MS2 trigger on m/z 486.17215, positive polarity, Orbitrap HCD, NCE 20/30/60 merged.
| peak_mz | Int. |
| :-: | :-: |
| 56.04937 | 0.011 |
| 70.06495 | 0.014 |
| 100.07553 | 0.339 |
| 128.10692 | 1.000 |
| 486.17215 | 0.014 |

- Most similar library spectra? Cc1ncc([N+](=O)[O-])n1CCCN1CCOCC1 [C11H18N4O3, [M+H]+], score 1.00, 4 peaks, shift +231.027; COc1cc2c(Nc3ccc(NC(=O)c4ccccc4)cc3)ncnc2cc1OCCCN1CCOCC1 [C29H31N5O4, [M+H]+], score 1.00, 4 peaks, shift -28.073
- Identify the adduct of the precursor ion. [M+H]+
- Formulas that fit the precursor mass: C23H32ClNO6S (+2.0 ppm), C21H28FN3O7S (+3.5 ppm), C24H25ClFN5O3 (+3.9 ppm), C20H30ClF2NO8 (+4.3 ppm), C14H35Cl2FN7O2PS (-4.7 ppm); 153 CHNOPSFCl formulas within 5 ppm
- Proposed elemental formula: C24H25ClFN5O3
- Assigned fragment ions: 128.10692 C7H14NO+, 100.07553 C5H10NO+
- What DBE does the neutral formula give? 14
- Superclass/class: Benzodiazines
- Proposed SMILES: C=CC(=O)Nc1cc2c(Nc3ccc(F)c(Cl)c3)ncnc2cc1OCCCN1CCOCC1
- What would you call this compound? Canertinib
